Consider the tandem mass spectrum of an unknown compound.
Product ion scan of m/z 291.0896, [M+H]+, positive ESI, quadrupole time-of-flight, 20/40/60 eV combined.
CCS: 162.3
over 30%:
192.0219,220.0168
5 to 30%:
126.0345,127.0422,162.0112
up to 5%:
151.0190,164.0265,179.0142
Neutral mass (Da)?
290.0822
Looking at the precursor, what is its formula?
C15H16ClN2O2+
MS2 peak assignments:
220.0168 C11H7ClNO2+; 192.0219 C10H7ClNO+; 162.0112 C9H5ClN+; 127.0422 C9H5N+; 126.0345 C9H4N+
Ion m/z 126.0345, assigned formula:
C9H4N+
Which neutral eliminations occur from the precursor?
C4H9N (pyrrolidine) to 220.0168
Which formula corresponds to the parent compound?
C15H15ClN2O2
Compute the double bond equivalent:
9
Does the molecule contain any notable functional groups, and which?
amide, benzene ring, pyridine, pyrrolidine, aryl chloride
Assigned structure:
O=C(COc1ccc(Cl)c2cccnc12)N1CCCC1
